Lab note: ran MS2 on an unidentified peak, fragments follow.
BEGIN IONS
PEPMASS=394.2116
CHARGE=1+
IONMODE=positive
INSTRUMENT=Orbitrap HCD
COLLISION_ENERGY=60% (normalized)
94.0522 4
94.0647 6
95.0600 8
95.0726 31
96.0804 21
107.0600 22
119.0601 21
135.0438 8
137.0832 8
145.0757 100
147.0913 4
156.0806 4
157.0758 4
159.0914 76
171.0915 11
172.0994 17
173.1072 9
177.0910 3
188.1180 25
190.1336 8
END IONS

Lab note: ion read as [M+H]+, so M = 394.2116 - 1.0073 = 393.2043 Da.
For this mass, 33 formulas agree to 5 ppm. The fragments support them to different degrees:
C18H28ClN7O -0.2 ppm, 98%
C17H28N7O2P +0.3 ppm, 100%
C16H24FN9O2 +1.6 ppm, 100%
C23H27N3O3 -2.3 ppm, 100%
C16H27N9OS -4.1 ppm, 98%
Both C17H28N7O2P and C23H27N3O3 rationalize the MS/MS pattern to the same extent, and the correct formula is C23H27N3O3 (-2.3 ppm, RDBE 12).
Top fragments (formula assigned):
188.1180 C11H14N3+, loss of C12H14O3
159.0914 C10H11N2+, loss of C13H17NO3
145.0757 C9H9N2+, loss of C14H19NO3
119.0601 C7H7N2+, loss of C16H21NO3
107.0600 C6H7N2+, loss of C17H21NO3
96.0804 C6H10N+, loss of C17H18N2O3
95.0726 C6H9N+, loss of C17H19N2O3
Which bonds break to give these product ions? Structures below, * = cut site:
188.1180 *N1CCC2CN(c3ccccn3)CC21
159.0914 *CC1CN(c2ccccn2)CC1*
145.0757 *C1CN(c2ccccn2)CC1*
119.0601 *CN(C*)c1ccccn1
So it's CC1(C)Cc2cccc(OCC(=O)N3CCC4CN(c5ccccn5)CC43)c2O1, which fits C23H27N3O3.
